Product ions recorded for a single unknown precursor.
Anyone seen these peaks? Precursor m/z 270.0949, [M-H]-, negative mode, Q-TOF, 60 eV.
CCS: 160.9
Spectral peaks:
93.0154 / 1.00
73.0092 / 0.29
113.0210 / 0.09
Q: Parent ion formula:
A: C13H14F2NO3-
Q: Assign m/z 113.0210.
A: C6H3F2-
Q: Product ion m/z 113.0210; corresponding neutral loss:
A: C7H11NO3
Q: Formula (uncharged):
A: C13H15F2NO3
Q: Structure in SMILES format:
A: CC(C)CN(CC(=O)O)C(=O)c1cc(F)ccc1F
